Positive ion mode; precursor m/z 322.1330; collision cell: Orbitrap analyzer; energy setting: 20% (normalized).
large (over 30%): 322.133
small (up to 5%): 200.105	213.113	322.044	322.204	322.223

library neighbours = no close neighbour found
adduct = [M+H]+
neutral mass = 321.1259
candidate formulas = C14H19N5O2S (-0.7 ppm), C14H25ClNO3P (-1.0 ppm), C11H23ClF3N3S (+1.2 ppm), C11H17F2N5O4 (+2.7 ppm), C8H22Cl2FN7O (+3.2 ppm); 22 CHNOPSFCl formulas within 5 ppm
formula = C14H19N5O2S
rdbe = 8
groups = sulfonamide; pyridine; piperidine; pyrimidine
smiles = CN(C1CCCN(c2ncnc3cnccc23)C1)S(C)(=O)=O
